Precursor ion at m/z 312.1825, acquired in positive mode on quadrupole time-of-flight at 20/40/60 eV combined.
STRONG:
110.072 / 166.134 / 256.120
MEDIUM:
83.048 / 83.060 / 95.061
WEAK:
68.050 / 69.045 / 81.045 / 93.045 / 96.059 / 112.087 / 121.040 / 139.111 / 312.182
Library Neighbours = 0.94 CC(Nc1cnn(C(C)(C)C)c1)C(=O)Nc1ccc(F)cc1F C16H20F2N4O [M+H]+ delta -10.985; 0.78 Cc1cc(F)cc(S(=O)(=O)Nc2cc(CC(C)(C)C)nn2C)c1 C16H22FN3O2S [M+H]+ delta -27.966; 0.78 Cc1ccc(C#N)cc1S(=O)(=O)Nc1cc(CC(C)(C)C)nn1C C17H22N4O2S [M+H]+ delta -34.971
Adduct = [M+H]+
Candidate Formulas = C14H30FNOS2 (-0.2 ppm), C9H23ClFN9 (+1.0 ppm), C17H21N5O (+2.0 ppm), C13H27ClFN3O2 (-7.6 ppm); 21 CHNOPSFCl formulas within 10 ppm
Formula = C17H21N5O
Smiles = CC(Nc1cnn(C(C)(C)C)c1)C(=O)Nc1cccc(C#N)c1
